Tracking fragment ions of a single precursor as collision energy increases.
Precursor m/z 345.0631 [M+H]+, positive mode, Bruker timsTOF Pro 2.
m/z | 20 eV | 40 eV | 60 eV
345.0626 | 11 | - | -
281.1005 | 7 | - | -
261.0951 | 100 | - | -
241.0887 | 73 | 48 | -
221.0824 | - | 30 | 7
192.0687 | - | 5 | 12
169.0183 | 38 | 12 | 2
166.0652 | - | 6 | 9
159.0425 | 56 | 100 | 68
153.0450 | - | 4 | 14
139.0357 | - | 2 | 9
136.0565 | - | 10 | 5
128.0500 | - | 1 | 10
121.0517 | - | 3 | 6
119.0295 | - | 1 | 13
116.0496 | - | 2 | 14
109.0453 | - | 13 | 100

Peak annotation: 169.0183 C5H5N4OS+; 159.0425 C8H6F3+; 119.0295 C8H4F+; 109.0453 C7H6F+
From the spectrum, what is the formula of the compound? C13H11F3N4O2S
SMILES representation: Cc1n[nH]c(NS(=O)(=O)Cc2ccccc2C(F)(F)F)c1C#N
